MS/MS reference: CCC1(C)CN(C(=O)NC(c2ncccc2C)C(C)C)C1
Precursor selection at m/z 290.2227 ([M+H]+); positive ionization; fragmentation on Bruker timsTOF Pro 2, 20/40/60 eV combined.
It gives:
strong (>30%): 148.113 [C10H14N+] 191.119 [C11H15N2O+]
medium (5-30%): 100.113 [C6H14N+] 106.066 [C7H8N+] 107.073 [C7H9N+] 118.066 132.082 [C9H10N+] 133.088 [C9H11N+]
weak (<5%): 79.055 [C6H7+] 92.050 [C6H6N+] 120.081 148.064 [C8H8N2O+] 290.223 [C17H28N3O+]
